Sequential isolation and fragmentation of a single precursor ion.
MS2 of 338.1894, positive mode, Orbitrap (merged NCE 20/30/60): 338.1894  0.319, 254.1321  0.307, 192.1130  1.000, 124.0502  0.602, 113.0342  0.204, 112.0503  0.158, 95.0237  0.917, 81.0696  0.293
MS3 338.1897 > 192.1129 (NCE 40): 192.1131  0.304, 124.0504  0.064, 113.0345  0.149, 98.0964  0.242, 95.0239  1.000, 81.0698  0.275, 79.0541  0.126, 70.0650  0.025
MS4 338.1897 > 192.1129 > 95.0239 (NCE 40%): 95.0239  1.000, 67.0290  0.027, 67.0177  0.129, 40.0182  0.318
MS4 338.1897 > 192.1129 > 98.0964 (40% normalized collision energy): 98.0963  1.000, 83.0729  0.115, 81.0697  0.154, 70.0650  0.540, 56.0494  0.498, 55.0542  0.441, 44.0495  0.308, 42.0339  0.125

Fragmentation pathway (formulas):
C17H28N3O2S+ -(C7H14OS)-> C10H14N3O+ -(C6H11N)-> C4H3N2O+
C17H28N3O2S+ -(C7H14OS)-> C10H14N3O+ -(C4H2N2O)-> C6H12N+
Question: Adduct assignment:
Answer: [M+H]+
Question: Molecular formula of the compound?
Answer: C17H27N3O2S
Question: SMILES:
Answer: CCSC1CCCCN(C(=O)c2ccn(C3CCOCC3)n2)C1
